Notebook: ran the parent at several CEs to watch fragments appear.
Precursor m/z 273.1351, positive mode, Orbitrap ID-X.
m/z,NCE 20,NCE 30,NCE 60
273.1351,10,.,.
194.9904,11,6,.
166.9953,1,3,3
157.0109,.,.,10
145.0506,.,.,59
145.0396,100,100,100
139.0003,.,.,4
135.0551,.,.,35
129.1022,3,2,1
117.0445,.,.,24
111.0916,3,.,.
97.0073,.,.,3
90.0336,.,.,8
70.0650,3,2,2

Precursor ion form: [M+H]+. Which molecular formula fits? C14H16N4O2. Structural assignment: CC(=O)NC1CCN(C(=O)c2ccc3nc[nH]c3c2)C1. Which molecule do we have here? N-[1-(1H-1,3-benzodiazole-5-carbonyl)pyrrolidin-3-yl]acetamide.
